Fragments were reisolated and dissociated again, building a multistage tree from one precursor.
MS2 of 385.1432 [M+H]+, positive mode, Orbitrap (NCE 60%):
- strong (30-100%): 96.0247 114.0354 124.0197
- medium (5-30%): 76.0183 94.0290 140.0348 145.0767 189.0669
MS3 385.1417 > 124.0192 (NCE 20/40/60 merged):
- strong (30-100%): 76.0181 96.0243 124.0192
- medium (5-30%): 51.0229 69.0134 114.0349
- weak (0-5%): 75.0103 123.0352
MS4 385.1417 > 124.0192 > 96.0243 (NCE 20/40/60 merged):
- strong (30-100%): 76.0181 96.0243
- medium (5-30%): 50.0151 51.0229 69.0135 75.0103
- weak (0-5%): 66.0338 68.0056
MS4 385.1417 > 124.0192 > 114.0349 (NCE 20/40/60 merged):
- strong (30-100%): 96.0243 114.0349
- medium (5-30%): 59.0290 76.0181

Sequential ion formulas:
C18H18FN6O3+ -(C12H15N5O2)-> C6H3FNO+ -(CO)-> C5H3FN+
{"formula": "C18H17FN6O3", "smiles": "CCN(CCc1cn(-c2cncc(C(=O)O)c2)nn1)C(=O)c1cncc(F)c1"}
